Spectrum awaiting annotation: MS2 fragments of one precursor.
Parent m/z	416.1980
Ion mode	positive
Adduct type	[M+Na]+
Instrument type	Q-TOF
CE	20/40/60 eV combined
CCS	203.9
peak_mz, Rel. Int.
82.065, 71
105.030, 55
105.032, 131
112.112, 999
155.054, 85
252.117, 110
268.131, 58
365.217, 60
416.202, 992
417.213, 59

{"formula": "C20H31N3O3S", "smiles": "CN1CCC(CN(C)S(=O)(=O)C2CCCN(C(=O)c3ccccc3)C2)CC1"}
